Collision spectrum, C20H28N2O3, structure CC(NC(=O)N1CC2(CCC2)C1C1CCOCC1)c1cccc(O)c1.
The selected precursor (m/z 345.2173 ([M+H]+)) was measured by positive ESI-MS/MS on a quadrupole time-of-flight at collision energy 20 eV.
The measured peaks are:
121.065 ; intensité 0.579 | 121.102 ; intensité 0.235 | 147.117 ; intensité 0.244 | 165.128 ; intensité 0.210 | 181.098 ; intensité 0.261 | 182.154 ; intensité 1.000 | 193.098 ; intensité 0.186 | 345.218 ; intensité 0.126
